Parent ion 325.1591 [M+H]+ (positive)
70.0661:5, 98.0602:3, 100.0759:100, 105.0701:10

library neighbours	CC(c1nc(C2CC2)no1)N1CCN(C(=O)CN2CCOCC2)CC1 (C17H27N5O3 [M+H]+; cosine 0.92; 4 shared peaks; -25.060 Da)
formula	C16H24N2O3S
precursor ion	C16H25N2O3S+
groups	tertiary amine; sulfonamide; benzene ring; morpholine
smiles	CCc1ccccc1S(=O)(=O)N1CC(CN2CCOCC2)C1
name	4-{[1-(2-ethylbenzenesulfonyl)azetidin-3-yl]methyl}morpholine
instrument	Bruker timsTOF Pro 2
collision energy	40 eV
ccs	173.3
